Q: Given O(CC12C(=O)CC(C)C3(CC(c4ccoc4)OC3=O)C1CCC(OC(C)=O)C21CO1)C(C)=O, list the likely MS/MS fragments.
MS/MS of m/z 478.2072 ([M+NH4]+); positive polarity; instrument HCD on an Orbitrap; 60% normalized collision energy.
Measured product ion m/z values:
mz <- c(67.0540, 69.0333, 81.0333, 91.0540, 95.0490, 105.0697, 117.0698, 121.0646, 129.0697, 133.0647, 143.0855, 145.1011, 155.0854, 157.1009, 167.0857, 169.1013, 171.0806, 179.0858, 183.0807, 185.0963)
intensity <- c(0.40, 0.38, 1.00, 0.33, 0.77, 0.37, 0.30, 0.28, 0.33, 0.42, 0.62, 0.30, 0.38, 0.27, 0.31, 0.43, 0.31, 0.37, 0.51, 0.36)
ann <- c("C5H7+", "C4H5O+", "C5H5O+", "C7H7+", "C6H7O+", "C8H9+", "C9H9+", "C8H9O+", "C10H9+", "C9H9O+", NA, NA, NA, NA, NA, NA, "C12H11O+", NA, NA, "C13H13O+")
